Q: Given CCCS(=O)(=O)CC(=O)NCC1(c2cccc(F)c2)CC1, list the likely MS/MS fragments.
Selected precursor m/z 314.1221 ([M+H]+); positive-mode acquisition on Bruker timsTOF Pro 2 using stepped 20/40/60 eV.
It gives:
| m/z | Intensität (%) |
| ---: | ---: |
| 109.0451 | 100 |
| 149.0765 | 87 |
| 166.0538 | 64 |
| 166.1032 | 29 |
| 134.0530 | 17 |
| 314.1227 | 9 |
| 147.0607 | 9 |
| 129.0699 | 8 |
